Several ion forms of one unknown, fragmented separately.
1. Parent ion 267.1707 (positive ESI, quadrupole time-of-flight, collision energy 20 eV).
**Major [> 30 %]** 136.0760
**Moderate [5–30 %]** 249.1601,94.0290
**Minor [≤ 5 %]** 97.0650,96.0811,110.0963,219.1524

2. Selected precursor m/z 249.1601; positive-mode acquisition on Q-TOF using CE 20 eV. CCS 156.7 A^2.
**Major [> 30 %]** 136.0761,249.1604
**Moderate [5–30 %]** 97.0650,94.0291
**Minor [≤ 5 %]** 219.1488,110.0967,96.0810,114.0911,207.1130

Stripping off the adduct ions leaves 266.1634 from 267.1707 as [M+H]+; 266.1634 from 249.1601 as [M+H-H2O]+.
- Which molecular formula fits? C14H22N2O3
- Which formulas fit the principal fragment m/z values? from the [M+H]+ precursor, 249.1601 C14H21N2O2+, 136.0760 C8H10NO+, 97.0650 C6H9O+, 94.0290 C5H4NO+
- Annotation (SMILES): CC(C)n1cccc1C(=O)NCC1(O)CCOCC1
- Molecule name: N-[(4-hydroxyoxan-4-yl)methyl]-1-(propan-2-yl)-1H-pyrrole-2-carboxamide
